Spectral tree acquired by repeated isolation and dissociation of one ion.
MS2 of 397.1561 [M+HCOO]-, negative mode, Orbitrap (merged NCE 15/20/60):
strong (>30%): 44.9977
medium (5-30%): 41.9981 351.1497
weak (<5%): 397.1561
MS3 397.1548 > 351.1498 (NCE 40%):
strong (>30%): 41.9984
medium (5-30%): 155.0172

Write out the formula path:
C17H25N4O5S- -(CH2O2)-> C16H23N4O3S-
Formula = C16H24N4O3S
Smiles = C1CNCCN1C1CCN(S(=O)(=O)c2ccc(C)c(C(N)=O)c2)C1
